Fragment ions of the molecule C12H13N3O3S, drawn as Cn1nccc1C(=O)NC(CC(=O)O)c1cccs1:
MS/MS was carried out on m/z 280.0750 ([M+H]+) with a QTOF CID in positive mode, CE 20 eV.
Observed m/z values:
280.076(93%) (C12H14N3O3S+),
220.055(7%) (C10H10N3OS+),
196.072(3%) (C8H10N3O3+),
155.017(17%) (C7H7O2S+),
152.083(3%) (C7H10N3O+),
126.067(100%) (C5H8N3O+),
113.006(11%),
109.040(3%) (C5H5N2O+),
83.061(11%) (C4H7N2+)
Ion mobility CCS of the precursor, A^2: 165.0
